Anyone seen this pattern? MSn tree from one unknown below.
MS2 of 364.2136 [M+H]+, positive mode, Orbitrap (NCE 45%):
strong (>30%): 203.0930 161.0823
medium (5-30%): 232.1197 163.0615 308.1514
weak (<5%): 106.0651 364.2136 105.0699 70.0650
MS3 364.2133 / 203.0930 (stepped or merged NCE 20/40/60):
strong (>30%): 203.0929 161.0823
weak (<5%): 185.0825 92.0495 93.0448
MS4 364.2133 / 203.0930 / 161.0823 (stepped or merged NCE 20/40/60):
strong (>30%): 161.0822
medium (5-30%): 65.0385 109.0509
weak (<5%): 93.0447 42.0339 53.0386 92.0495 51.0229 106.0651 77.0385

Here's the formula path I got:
C21H26N5O+, minus C11H15N gives C10H11N4O+, minus C2H2O gives C8H9N4+
1. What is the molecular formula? C21H25N5O
2. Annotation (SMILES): c1(CCC(=O)N2CC(C)(C)C2c2ccccc2)c(C)nc2ncnn2c1C
